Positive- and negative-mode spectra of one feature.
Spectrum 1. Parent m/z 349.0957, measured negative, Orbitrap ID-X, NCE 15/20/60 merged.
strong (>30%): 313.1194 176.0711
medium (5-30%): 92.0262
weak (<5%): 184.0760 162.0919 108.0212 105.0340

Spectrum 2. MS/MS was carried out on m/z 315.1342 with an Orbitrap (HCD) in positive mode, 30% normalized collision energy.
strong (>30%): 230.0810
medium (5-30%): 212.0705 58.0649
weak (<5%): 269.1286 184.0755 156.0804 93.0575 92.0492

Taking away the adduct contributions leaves 314.1263 from 349.0957 as [M+Cl]-, 314.1269 from 315.1342 as [M+H]+.
{"formula": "C17H18N2O4", "fragments": "from the [M+H]+ precursor, 212.0705 C13H10NO2+; 184.0755 C12H10NO+; 156.0804 C11H10N+; 58.0649 C3H8N+", "smiles": "CC(C)(NC(=O)c1cccc(OCc2cccnc2)c1)C(=O)O"}
